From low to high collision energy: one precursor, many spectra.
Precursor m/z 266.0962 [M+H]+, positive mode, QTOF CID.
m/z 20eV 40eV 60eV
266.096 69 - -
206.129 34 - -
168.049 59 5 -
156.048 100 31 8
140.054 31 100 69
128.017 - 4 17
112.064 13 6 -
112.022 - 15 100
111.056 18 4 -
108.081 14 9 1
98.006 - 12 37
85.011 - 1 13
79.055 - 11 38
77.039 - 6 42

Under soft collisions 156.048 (C7H10NOS+) leads; under hard collisions 112.022 (C5H6NS+) leads.
Q: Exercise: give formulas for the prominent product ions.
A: 168.049 C8H10NOS+; 156.048 C7H10NOS+; 140.054 C7H10NS+; 128.017 C5H6NOS+; 112.064 C5H8N2O+; 112.022 C5H6NS+; 111.056 C5H7N2O+; 98.006 C4H4NS+
Q: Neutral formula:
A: C12H15N3O2S
Q: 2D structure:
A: CCc1noc(Cn2c3c(sc2=O)CCCC3)n1
